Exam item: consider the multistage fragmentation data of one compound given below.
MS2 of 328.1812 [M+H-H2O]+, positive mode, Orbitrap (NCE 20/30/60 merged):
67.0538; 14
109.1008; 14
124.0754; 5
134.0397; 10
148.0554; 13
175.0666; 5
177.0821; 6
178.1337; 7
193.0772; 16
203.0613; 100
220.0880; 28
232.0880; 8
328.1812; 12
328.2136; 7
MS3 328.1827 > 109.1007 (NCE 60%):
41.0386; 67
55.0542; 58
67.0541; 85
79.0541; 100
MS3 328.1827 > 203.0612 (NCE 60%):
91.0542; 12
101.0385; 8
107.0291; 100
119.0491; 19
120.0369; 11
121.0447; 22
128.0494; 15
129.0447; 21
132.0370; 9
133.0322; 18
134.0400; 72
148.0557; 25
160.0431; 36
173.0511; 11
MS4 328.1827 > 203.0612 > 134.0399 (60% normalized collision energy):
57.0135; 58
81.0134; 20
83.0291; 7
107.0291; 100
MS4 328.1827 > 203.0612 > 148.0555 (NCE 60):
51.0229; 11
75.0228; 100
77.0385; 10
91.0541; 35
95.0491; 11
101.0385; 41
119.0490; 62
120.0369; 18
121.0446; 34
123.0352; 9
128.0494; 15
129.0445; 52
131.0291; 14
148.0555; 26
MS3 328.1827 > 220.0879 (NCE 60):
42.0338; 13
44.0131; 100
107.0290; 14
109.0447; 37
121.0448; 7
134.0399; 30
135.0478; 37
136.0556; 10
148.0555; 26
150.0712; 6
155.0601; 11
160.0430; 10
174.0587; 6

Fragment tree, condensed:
C19H23FN3O+ -(C11H10FN3O)-> C8H13+
C19H23FN3O+ -(C8H15N)-> C11H8FN2O+ -(C3H3NO)-> C8H5FN+
C19H23FN3O+ -(C8H15N)-> C11H8FN2O+ -(C2HNO)-> C9H7FN+
C19H23FN3O+ -(C8H12)-> C11H11FN3O+
Q: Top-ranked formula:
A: C19H24FN3O2
Q: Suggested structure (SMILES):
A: Cn1cc(-c2ccc(F)c(C(=O)NCC3(C)CCCCC3O)c2)cn1
